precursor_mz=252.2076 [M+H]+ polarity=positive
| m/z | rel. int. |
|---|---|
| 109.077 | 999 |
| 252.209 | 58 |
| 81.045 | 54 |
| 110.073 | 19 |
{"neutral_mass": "251.1998", "formula": "C14H25N3O", "smiles": "CCn1cc(CNCC2CCOC2C(C)C)cn1", "instrument": "Bruker timsTOF Pro 2", "collision_energy": "20 eV", "ccs": "162.6"}
